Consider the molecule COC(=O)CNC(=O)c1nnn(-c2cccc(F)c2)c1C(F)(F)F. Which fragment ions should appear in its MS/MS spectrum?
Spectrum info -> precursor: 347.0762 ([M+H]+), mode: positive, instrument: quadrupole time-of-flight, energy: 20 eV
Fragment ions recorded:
88.0401 4 C3H6NO2+
190.0284 8
202.0273 4
203.0358 5 C9H4FN4O+
204.0432 3
216.0437 3
230.0226 100
258.0291 10 C10H4F4N3O+
287.0554 97 C11H7F4N4O+
315.0488 7 C12H7F4N4O2+
329.0646 2 C13H9F4N4O2+
347.0769 8 C13H11F4N4O3+
